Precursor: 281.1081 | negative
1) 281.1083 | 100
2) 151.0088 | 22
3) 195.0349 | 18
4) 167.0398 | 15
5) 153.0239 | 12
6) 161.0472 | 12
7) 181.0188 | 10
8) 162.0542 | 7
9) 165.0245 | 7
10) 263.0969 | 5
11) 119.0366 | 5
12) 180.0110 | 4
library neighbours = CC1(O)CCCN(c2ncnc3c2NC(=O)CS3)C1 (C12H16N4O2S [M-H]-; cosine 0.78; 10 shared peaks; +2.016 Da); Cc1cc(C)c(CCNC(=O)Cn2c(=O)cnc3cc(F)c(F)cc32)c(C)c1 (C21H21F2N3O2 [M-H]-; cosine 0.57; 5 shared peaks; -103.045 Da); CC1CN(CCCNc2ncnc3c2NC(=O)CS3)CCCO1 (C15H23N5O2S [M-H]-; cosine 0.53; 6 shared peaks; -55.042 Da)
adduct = [M-H]-
formula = C12H18N4O2S
smiles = CCC(O)(CC)CNc1ncnc2c1NC(=O)CS2
name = 4-[(2-ethyl-2-hydroxybutyl)amino]-5H,6H,7H-pyrimido[4,5-b][1,4]thiazin-6-one
instrument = Bruker timsTOF Pro 2
collision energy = 20/40/60 eV combined
ccs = 167.7
